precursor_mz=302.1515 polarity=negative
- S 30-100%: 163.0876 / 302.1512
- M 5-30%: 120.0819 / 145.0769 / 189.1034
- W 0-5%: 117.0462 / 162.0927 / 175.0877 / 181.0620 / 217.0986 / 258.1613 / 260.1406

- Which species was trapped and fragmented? [M-H]-
- What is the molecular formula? C16H21N3O3
- Give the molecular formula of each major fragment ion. 189.1034 C11H13N2O-; 163.0876 C9H11N2O-; 145.0769 C9H9N2-; 120.0819 C8H10N-
- Groups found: amide, imide, pyridine
- Structure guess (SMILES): CC(C)c1ccc(C(=O)NC2CC(=O)N(C(C)C)C2=O)cn1
- MS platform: Bruker timsTOF Pro 2
- CE: stepped 20/40/60 eV
- Collision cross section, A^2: 181.1
